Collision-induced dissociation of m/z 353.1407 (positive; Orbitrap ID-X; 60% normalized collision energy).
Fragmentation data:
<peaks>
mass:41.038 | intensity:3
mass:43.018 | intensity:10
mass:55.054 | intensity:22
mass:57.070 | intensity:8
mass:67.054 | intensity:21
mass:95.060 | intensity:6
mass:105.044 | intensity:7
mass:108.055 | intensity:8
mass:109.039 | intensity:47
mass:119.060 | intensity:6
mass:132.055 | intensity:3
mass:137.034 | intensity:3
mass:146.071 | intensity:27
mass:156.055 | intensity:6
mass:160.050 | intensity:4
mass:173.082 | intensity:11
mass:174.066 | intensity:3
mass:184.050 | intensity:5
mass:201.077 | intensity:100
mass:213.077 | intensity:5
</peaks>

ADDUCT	[M+H]+
NEUTRAL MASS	352.1347
FORMULA	C16H18F2N4O3
FRAGMENTS	201.077 C10H9N4O+, 146.071 C8H8N3+, 109.039 C5H5N2O+
DIAGNOSTIC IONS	57.070 = butyl cation
SMILES	Cc1c(C(=O)Nc2ccc(OC(F)F)nc2)cnn1C1CCOCC1
NAME	N-[6-(difluoromethoxy)pyridin-3-yl]-5-methyl-1-(oxan-4-yl)-1H-pyrazole-4-carboxamide
